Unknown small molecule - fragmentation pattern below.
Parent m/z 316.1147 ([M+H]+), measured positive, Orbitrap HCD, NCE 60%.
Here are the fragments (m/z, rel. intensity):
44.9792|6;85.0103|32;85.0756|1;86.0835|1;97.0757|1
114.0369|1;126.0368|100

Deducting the [M+H]+ adduct from the precursor gives 316.1147 - 1.0073 = 315.1074 Da.
25 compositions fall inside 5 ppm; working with C13H21N3O2S2 (-0.3 ppm; RDBE 5).
Explaining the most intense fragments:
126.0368 C6H8NS+, loss of C7H14N2O2S
44.9792 CHS+, loss of C12H21N3O2S
Substructure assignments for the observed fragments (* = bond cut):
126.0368 *Cc1sc(C)nc1C
Structure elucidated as Cc1nc(C)c(CN2CCN(S(=O)(=O)C3CC3)CC2)s1; its formula is C13H21N3O2S2.
